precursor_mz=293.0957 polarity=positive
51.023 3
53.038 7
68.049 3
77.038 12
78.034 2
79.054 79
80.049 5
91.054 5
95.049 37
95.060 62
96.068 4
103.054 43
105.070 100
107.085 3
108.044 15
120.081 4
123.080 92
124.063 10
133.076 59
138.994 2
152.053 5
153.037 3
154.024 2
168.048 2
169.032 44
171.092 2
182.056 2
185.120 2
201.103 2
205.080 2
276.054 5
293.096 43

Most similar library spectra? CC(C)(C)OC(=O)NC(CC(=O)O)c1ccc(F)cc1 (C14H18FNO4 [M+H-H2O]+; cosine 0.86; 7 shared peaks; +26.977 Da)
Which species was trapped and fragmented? [M+H]+
Candidate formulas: C14H16N2O3S (+0.9 ppm), C9H19F2O6P (-1.1 ppm), C8H17N6O2PS (+4.4 ppm), C12H21O4PS (-4.8 ppm); 24 CHNOPSFCl formulas within 5 ppm
What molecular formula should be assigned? C14H16N2O3S
Major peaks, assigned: 169.032 C8H9O2S+; 105.070 C8H9+; 95.060 C5H7N2+
What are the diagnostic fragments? 77.038 = phenyl
Write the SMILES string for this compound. Cc1ccc(S(=O)(=O)Nc2nocc2C2CC2)cc1C
Instrument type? Orbitrap ID-X
Which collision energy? NCE 20/30/60 merged
